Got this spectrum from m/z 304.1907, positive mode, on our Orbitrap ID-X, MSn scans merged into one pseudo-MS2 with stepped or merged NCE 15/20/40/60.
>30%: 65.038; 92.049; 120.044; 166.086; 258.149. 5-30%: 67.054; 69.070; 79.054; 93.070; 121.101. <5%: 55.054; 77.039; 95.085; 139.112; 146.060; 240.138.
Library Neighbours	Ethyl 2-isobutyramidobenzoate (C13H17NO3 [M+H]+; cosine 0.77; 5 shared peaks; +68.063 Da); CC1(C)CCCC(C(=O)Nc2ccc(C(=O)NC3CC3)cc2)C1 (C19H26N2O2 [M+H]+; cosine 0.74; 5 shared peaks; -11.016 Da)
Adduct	[M+H]+
Neutral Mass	303.1834
Formula	C18H25NO3
Smiles	c1ccc(NC(=O)CCC2CCCCC2)c(C(=O)OCC)c1
Name	ethyl 2-(3-cyclohexylpropanoylamino)benzoate
